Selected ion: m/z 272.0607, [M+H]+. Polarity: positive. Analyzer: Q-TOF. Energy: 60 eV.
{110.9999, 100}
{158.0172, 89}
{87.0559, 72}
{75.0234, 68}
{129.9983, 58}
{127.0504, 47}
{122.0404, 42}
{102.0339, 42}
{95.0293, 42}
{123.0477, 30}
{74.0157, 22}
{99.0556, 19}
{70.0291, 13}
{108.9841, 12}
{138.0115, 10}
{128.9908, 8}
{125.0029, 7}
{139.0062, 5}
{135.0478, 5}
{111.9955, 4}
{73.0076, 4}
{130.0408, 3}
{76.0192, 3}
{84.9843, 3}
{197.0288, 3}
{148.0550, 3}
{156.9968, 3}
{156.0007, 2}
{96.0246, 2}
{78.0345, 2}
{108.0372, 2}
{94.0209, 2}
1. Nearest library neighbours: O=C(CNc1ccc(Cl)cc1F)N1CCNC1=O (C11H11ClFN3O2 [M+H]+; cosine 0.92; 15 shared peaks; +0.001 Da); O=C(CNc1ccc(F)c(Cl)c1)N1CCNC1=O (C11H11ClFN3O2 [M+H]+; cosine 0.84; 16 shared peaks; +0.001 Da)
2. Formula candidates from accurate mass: C10H14N3O2PS (-3.7 ppm), C11H11ClFN3O2 (+3.8 ppm), C17H6FN3 (-4.2 ppm), C8H17NO5S2 (-5.1 ppm); 31 CHNOPSFCl formulas within 10 ppm
3. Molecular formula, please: C11H11ClFN3O2
4. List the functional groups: amide; imide; aniline nitrogen; urea; benzene ring; aryl fluoride; aryl chloride
5. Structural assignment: O=C(CNc1cccc(Cl)c1F)N1CCNC1=O
6. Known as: 1-{2-[(3-chloro-2-fluorophenyl)amino]acetyl}imidazolidin-2-one
